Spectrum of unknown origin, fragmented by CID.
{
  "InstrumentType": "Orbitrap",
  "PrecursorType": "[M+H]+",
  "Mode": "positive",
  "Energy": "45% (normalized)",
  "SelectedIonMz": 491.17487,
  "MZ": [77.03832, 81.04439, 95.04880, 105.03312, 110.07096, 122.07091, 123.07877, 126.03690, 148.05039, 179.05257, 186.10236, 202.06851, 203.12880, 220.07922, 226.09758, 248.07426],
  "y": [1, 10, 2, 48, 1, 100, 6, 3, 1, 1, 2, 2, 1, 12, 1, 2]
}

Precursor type [M+H]+; M(neutral) = 491.17487 - 1.0073 = 490.1676 Da.
187 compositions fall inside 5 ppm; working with C26H26N4O4S (+0.2 ppm; RDBE 16).
Working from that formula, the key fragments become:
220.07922 C12H14NOS+, loss of C14H13N3O3
123.07877 C6H9N3+, loss of C20H18NO4S
122.07091 C6H8N3+, loss of C20H19NO4S
105.03312 C7H5O+, loss of C19H22N4O3S; benzoyl
Product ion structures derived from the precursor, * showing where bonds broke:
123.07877 *Cc1cnc(C)nc1N
122.07091 *Cc1cnc(C)nc1N
What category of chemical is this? Benzoic acids and derivatives
The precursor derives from Bentiamine (C26H26N4O4S), SMILES CC(=C(CCOC(=O)c1ccccc1)SC(=O)c1ccccc1)N(C=O)Cc1cnc(C)nc1N.
